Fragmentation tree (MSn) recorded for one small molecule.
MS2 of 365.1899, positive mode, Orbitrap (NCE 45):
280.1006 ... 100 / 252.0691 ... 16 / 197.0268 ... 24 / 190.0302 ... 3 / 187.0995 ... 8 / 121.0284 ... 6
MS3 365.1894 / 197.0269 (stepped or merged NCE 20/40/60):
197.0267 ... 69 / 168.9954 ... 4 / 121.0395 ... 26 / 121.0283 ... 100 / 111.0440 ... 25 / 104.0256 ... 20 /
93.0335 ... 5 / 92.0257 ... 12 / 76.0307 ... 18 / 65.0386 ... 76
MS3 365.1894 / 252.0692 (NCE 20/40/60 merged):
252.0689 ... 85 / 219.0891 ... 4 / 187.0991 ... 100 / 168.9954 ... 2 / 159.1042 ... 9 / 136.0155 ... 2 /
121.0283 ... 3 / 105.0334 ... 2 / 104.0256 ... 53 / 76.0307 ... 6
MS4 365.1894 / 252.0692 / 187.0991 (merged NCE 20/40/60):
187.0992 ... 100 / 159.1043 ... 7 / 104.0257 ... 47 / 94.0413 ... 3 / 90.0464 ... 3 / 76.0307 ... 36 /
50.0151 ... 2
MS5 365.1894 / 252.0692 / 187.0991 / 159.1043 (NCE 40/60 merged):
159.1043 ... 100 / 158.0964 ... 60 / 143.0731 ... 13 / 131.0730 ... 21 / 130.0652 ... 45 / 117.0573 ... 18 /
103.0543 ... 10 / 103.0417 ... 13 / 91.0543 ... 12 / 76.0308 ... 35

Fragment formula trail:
C19H29N2O3S+, minus C10H20N2 gives C9H9O3S+
C19H29N2O3S+, minus C7H15N gives C12H14NO3S+, minus HO2S gives C12H13NO+, minus CO gives C11H13N+
Question: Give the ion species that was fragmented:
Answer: [M+H]+
Question: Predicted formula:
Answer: C19H28N2O3S
Question: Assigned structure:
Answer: O=S(=O)(CC)c1ccc(C(=O)N2CCCC2CN2CCCCC2)cc1
